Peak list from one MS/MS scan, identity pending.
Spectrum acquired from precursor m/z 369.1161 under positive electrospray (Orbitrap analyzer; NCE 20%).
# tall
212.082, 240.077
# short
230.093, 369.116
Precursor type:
[M+H]+
So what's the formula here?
C19H14F2N4O2
SMILES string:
Cc1nnc(-c2cc3ccccc3n2CC(=O)Nc2ccc(F)cc2F)o1
